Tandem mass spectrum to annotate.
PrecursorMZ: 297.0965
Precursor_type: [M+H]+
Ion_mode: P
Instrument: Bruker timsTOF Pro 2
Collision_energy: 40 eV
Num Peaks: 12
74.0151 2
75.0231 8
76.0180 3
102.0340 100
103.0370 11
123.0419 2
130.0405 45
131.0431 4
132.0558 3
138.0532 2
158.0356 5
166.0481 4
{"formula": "C13H11F3N4O", "name": "3-[(2S)-2-(trifluoromethyl)pyrrolidine-1-carbonyl]-1,2,4-benzotriazine", "smiles": "n1c(C(=O)N2CCCC2C(F)(F)F)nnc2ccccc12"}
